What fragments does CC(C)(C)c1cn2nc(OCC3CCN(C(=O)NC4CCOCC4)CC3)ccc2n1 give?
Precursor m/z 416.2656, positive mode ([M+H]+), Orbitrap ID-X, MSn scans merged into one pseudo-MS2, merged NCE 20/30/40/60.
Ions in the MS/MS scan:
+ (≤ 5 %)	225.1599 [C12H21N2O2+] 160.0869 [C9H10N3+]
++ (5–30 %)	177.0896 [C9H11N3O+] 136.0504 [C6H6N3O+] 416.2656 [C22H34N5O3+] 162.0661 [C8H8N3O+] 57.0698 [C4H9+]
+++ (> 30 %)	192.1130 [C10H14N3O+] 98.0963 [C6H12N+] 176.0818 [C9H10N3O+]
